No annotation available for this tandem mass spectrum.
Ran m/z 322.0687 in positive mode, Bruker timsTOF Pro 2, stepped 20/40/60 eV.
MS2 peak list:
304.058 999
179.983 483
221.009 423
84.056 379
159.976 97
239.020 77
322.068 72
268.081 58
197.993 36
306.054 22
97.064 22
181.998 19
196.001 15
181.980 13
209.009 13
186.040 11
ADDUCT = [M+H]+
FORMULA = C11H11ClF3N5O
SMILES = Cn1cnnc1C(CO)Nc1ncc(C(F)(F)F)cc1Cl
NAME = 2-{[3-chloro-5-(trifluoromethyl)pyridin-2-yl]amino}-2-(4-methyl-4H-1,2,4-triazol-3-yl)ethan-1-ol
